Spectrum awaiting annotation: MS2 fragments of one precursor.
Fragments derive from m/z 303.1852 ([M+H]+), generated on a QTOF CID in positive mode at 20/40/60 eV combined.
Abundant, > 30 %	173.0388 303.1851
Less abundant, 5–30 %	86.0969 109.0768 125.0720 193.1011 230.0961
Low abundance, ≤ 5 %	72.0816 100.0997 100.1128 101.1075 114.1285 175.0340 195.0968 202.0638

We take [M+H]+, so the intact neutral weighs 303.1852 - 1.0073 = 302.1779 Da.
Of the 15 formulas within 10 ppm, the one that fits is C13H26N4O2S (+0.9 ppm, RDBE 3).
Candidate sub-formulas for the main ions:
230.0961 C9H16N3O2S+, loss of diethylamine (C4H11N)
193.1011 C7H17N2O2S+, loss of C6H10N2
173.0388 C6H9N2O2S+, loss of C7H18N2
114.1285 C7H16N+, loss of C6H11N3O2S
109.0768 C6H9N2+, loss of C7H18N2O2S
86.0969 C5H12N+, loss of C8H15N3O2S
Putative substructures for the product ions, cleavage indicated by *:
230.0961 *CCCNS(=O)(=O)c1c(C)nn(C)c1C
193.1011 *S(=O)(=O)NCCCN(CC)CC
173.0388 *S(=O)(=O)c1c(C)nn(C)c1C
114.1285 *CCCN(CC)CC
The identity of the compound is O=S(=O)(NCCCN(CC)CC)c1c(C)nn(C)c1C, formula C13H26N4O2S.
